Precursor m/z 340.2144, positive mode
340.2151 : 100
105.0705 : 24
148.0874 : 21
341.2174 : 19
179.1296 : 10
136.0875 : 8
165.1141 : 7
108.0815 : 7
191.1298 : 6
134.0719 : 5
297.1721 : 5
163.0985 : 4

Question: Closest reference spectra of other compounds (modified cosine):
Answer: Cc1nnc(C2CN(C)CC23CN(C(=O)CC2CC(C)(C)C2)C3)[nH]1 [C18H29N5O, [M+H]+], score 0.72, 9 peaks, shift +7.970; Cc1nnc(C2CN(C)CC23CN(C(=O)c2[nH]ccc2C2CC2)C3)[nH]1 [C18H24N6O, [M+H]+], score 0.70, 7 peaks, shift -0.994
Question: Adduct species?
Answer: [M+H]+
Question: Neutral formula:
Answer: C19H25N5O
Question: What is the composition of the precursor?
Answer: C19H26N5O+
Question: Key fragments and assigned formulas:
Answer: 179.1296 C9H15N4+, 148.0874 C8H10N3+, 105.0705 C8H9+
Question: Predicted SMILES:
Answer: Cc1nnc(C2CN(C)CC23CN(C(=O)Cc2ccccc2C)C3)[nH]1
Question: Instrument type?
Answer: Bruker timsTOF Pro 2
Question: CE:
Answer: stepped 20/40/60 eV
Question: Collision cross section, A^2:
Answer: 187.1
